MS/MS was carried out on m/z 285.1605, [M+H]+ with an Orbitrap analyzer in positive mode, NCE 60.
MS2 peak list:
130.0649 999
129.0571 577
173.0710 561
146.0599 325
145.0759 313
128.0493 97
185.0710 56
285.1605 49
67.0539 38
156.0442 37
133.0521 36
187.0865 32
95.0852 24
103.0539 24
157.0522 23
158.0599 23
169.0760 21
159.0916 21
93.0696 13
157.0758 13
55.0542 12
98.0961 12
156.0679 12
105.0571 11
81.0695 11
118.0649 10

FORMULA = C17H20N2O2
SMILES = O=C(NCC1(CO)CCCC1)c1ccnc2ccccc12
